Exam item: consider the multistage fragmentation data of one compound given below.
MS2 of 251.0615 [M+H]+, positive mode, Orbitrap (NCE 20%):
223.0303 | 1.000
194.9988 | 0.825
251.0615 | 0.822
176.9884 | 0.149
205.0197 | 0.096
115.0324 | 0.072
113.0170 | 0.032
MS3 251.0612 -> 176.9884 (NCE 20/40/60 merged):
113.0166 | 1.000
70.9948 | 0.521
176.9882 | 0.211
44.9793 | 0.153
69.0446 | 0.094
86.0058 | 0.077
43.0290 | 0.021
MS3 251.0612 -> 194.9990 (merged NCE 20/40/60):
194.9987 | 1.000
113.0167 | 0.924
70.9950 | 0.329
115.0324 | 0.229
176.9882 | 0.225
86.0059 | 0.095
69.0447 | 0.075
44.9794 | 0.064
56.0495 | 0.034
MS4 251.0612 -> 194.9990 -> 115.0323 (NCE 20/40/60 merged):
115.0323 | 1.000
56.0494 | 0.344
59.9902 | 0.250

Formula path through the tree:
C8H16N2O3PS+ -(C4H10O)-> C4H6N2O2PS+
C8H16N2O3PS+ -(C4H8)-> C4H8N2O3PS+ -(HO3P)-> C4H7N2S+
Formula	C8H15N2O3PS
Smiles	CCOP(=O)(Cc1csc(N)n1)OCC
